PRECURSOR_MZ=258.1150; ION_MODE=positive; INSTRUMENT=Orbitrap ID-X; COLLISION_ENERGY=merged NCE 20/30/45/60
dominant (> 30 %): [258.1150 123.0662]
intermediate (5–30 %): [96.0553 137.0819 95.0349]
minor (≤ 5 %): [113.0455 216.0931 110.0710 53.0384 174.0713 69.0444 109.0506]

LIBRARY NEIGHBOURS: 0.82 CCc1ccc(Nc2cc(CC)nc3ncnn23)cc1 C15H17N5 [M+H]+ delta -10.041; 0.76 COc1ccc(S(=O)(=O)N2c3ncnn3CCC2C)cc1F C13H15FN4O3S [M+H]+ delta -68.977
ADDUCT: [M+H]+
FORMULA: C13H12FN5
SMILES: CCc1cc(Nc2ccc(F)cc2)n2ncnc2n1
